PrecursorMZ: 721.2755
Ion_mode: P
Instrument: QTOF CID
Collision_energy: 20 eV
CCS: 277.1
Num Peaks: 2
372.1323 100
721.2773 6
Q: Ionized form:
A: [2M+Na]+
Q: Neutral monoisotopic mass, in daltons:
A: 349.1426
Q: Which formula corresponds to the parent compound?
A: C20H19N3O3
